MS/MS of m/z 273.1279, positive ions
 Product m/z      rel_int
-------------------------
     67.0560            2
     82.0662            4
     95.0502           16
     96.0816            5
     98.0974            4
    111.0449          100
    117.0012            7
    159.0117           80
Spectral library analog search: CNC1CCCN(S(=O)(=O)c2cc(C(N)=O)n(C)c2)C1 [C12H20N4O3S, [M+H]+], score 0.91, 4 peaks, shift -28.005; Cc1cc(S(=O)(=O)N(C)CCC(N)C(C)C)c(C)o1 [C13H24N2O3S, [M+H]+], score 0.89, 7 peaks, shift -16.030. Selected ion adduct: [M+H]+. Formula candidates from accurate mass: C20H16O (+1.9 ppm), C12H20N2O3S (+4.3 ppm), C12H20F4S (-5.7 ppm), C14H18F2O3 (-6.5 ppm), C7H21ClN6OS (+7.4 ppm); 25 CHNOPSFCl formulas within 10 ppm. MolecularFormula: C12H20N2O3S. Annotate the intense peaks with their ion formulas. 159.0117 C6H7O3S+, 117.0012 C4H5O2S+, 98.0974 C6H12N+, 96.0816 C6H10N+, 95.0502 C6H7O+. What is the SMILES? c1(C)cc(S(=O)(=O)N2CCC(N)CC2C)c(C)o1. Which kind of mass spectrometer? Bruker timsTOF Pro 2. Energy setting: 40 eV.
